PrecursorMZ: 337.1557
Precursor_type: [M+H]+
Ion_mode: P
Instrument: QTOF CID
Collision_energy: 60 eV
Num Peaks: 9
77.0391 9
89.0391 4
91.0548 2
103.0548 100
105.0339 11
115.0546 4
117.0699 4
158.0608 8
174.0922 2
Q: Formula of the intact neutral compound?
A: C20H20N2O3
Q: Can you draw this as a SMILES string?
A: COCc1ccc(NC(=O)CCc2ncc(-c3ccccc3)o2)cc1
